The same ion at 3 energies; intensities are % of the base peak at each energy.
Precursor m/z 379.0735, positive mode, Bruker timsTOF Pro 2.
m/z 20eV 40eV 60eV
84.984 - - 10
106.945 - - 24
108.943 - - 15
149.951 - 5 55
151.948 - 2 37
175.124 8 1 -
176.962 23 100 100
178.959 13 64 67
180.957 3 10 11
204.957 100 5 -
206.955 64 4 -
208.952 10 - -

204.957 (C6H3Cl2N2O2+) dominates at low energy and 176.962 (C5H3Cl2N2O+) at high energy.
adduct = [M+H]+
formula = C17H16Cl2N4O2
name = N-(2-cyanoethyl)-2-(4,5-dichloro-6-oxo-1,6-dihydropyridazin-1-yl)-N-(3,4-dimethylphenyl)acetamide
smiles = Cc1ccc(N(CCC#N)C(=O)Cn2ncc(Cl)c(Cl)c2=O)cc1C
